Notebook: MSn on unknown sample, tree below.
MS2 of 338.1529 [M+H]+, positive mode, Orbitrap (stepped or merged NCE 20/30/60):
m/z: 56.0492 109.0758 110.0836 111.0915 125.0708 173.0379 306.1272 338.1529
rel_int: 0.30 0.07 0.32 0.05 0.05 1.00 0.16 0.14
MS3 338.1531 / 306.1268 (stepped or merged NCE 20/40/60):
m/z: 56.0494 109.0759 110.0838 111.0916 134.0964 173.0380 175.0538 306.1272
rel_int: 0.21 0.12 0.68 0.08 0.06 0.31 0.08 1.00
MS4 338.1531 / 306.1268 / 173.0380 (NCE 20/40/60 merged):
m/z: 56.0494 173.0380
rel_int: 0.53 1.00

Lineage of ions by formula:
C16H24N3O3S+, minus CH4O gives C15H20N3O2S+, minus C9H11N gives C6H9N2O2S+
- Based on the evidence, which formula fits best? C16H23N3O3S
- SMILES: COC(CNS(=O)(=O)c1c(C)nn(C)c1C)c1ccccc1C
